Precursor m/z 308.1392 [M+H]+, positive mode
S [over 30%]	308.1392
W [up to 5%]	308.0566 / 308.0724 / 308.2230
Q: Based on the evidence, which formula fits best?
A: C18H17N3O2
Q: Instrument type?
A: Orbitrap ID-X
Q: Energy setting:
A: 15% (normalized)
